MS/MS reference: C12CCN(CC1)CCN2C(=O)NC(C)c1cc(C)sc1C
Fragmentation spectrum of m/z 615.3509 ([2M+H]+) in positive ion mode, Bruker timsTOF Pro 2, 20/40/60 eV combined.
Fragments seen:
High [>30%]: 308.180 [C16H26N3OS+]
Mid [5-30%]: 127.123 [C7H15N2+] 139.057 [C8H11S+]
CCS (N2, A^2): 250.0
